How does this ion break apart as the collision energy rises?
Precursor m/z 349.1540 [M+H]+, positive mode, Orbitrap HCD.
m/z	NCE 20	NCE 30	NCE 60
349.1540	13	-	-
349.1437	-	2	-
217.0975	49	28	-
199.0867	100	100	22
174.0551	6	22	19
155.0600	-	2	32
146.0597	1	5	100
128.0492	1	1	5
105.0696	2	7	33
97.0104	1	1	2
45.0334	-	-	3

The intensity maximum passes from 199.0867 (C12H11N2O+) at low energy to 146.0597 (C9H8NO+) at high energy.
{"fragments": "217.0975 C12H13N2O2+; 199.0867 C12H11N2O+; 174.0551 C10H8NO2+; 155.0600 C10H7N2+; 146.0597 C9H8NO+; 105.0696 C8H9+", "formula": "C21H20N2O3", "smiles": "c1cc2ccccc2nc1C(=O)NCCOC(=O)Cc1ccc(C)cc1", "name": "2-[(2-quinolinylcarbonyl)amino]ethyl (4-methylphenyl)acetate"}
